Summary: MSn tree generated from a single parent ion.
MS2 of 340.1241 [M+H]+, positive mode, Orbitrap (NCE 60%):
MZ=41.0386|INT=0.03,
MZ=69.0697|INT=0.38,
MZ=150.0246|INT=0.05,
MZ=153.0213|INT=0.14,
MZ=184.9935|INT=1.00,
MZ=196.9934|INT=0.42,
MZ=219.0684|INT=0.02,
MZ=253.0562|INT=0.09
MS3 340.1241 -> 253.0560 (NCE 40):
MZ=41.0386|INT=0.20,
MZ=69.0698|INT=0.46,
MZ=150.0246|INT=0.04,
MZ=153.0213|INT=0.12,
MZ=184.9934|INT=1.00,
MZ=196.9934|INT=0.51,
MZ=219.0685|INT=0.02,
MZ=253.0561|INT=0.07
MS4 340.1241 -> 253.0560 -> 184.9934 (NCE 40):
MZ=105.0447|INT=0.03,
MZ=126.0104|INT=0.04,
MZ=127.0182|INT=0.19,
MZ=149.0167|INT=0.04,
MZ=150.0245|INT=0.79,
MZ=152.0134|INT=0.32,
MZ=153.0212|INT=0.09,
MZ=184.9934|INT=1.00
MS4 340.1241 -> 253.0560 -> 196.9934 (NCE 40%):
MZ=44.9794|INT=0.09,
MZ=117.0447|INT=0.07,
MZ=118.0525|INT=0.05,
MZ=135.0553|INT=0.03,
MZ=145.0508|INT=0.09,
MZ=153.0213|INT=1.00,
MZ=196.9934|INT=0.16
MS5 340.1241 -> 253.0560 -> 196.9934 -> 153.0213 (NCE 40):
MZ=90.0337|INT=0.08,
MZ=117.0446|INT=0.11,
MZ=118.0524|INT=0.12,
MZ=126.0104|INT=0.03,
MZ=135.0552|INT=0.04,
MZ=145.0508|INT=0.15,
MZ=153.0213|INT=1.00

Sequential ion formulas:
C16H23ClN3OS+ -(C4H9NO)-> C12H14ClN2S+ -(C5H8)-> C7H6ClN2S+
C16H23ClN3OS+ -(C4H9NO)-> C12H14ClN2S+ -(C4H8)-> C8H6ClN2S+ -(CS)-> C7H6ClN2+
- Molecular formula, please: C16H22ClN3OS
- Putative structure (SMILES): c1(N2CCCCC2)c(Cl)cccc1NC(=S)NC(=O)C(C)C
